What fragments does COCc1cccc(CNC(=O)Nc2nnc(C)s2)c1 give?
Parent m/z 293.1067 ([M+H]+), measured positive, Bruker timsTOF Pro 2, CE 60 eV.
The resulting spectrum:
+++, > 30 %	75.0020, 91.0549 [C7H7+], 99.0019 [C3H3N2S+], 103.0551 [C8H7+], 105.0708 [C8H9+], 116.0285 [C3H6N3S+]
++, 5–30 %	77.0393 [C6H5+], 79.0548 [C6H7+], 104.0627 [C8H8+], 117.0583 [C8H7N+], 118.0649 [C8H8N+], 146.0610 [C9H8NO+]
